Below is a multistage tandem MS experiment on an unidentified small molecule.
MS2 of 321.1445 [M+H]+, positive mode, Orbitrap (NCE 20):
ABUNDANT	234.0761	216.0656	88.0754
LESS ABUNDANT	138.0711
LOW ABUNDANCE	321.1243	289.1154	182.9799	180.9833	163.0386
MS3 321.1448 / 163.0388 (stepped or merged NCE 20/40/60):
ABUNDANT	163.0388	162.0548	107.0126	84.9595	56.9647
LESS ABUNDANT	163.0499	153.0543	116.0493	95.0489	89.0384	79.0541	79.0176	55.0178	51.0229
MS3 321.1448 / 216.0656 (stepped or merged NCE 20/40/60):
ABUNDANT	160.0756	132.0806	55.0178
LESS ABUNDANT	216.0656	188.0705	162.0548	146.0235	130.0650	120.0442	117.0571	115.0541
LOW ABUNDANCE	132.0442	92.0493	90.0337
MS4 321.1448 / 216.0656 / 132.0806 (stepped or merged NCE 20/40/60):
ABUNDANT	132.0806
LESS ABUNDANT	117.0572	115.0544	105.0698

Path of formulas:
C16H21N2O5+, minus C4H11NO2 gives C12H10NO3+, minus C3O3 gives C9H10N+
Write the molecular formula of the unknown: C16H20N2O5. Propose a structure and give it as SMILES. O=C(O)CCCC(=O)Nc1ccccc1C(=O)N1CCOCC1.
